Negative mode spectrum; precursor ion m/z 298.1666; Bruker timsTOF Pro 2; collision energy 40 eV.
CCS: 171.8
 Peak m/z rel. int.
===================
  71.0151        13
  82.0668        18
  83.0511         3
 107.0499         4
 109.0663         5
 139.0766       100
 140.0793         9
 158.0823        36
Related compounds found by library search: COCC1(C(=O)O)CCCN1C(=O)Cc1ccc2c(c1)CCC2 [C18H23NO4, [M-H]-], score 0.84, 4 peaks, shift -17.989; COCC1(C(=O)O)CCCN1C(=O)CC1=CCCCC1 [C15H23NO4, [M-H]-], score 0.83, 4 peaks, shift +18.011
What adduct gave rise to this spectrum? [M-H]-
Possible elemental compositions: C16H29NS2 (-0.9 ppm), C12H26FNO6 (-1.8 ppm), C15H25NO5 (+2.0 ppm), C9H26N5O4P (+5.5 ppm), C13H22FN5O2 (-6.3 ppm); 15 CHNOPSFCl formulas within 10 ppm
Elemental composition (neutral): C15H25NO5
Give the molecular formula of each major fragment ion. 158.0823 C7H12NO3-, 139.0766 C8H11O2-, 109.0663 C7H9O-, 107.0499 C7H7O-, 82.0668 C5H8N-, 71.0151 C3H3O2-
Which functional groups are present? carboxylic acid; amide; methoxy; pyrrolidine
Molecular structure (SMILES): COCC1(C(=O)O)CCCN1C(=O)CCC1CCOCC1
